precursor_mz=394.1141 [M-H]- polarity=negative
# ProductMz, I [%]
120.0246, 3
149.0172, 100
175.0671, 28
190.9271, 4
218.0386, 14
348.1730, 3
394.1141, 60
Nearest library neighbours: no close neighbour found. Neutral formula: C20H18FN5OS. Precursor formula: C20H17FN5OS-. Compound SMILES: Cn1nc(-c2ccc(F)cc2)cc1C(=O)NCCn1ccc(-c2ccsc2)n1. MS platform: Orbitrap ID-X. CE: NCE 20%.
